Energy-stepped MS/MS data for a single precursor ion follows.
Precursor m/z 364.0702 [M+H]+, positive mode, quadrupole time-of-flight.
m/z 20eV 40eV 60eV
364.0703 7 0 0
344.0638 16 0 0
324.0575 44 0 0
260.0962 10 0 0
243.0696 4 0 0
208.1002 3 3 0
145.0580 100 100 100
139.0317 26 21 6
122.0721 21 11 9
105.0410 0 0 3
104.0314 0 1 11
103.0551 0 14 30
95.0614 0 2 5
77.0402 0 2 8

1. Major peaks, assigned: 344.0638 C14H16ClFN3O2S+; 324.0575 C14H15ClN3O2S+; 145.0580 C6H7F2N2+
2. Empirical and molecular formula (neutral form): C14H16ClF2N3O2S
3. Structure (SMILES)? Cn1cc(C(F)F)c(CNS(=O)(=O)CCc2cccc(Cl)c2)n1
